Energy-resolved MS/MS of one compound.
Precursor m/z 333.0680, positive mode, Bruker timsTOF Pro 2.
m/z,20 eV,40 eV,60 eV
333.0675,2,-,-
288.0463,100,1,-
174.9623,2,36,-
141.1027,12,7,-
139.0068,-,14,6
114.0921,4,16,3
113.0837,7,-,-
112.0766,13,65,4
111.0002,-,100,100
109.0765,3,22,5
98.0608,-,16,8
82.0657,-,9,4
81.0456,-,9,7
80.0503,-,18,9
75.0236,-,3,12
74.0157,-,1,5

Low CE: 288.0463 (C12H15ClNO3S+) most intense. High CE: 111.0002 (C6H4Cl+) most intense.
1. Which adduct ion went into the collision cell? [M+H]+
2. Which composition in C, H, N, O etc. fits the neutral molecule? C13H17ClN2O4S
3. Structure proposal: COCC1(C(N)=O)CCCN1S(=O)(=O)c1ccc(Cl)cc1
